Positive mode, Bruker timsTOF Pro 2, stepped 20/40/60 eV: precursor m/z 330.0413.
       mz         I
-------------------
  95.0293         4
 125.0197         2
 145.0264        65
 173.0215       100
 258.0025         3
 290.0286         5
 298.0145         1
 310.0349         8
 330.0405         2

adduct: [M+H]+
formula: C14H10F3NO3S
smiles: COC(=O)c1csc(NC(=O)c2ccccc2C(F)(F)F)c1
